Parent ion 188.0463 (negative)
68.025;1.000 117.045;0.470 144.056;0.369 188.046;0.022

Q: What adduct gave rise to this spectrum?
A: [M-H]-
Q: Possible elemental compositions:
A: C9H7N3O2 (-1.3 ppm), C6H11ClF3N (+1.9 ppm)
Q: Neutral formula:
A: C9H7N3O2
Q: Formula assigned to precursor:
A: C9H6N3O2-
Q: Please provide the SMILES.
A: O=C(O)c1cccc(-n2cncn2)c1
Q: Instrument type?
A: Orbitrap ID-X
Q: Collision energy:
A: 30% (normalized)
